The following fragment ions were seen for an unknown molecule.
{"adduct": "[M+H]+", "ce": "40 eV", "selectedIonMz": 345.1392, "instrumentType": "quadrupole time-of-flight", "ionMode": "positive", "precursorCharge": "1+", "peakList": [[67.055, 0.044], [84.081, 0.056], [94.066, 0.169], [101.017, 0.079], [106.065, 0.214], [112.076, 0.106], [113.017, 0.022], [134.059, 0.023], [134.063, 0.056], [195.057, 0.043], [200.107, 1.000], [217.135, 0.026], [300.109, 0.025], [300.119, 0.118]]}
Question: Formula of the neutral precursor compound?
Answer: C17H20N4O2S
Question: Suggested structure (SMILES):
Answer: NC(=O)C(c1ccccc1)N1CCCC(C(=O)Nc2nccs2)C1
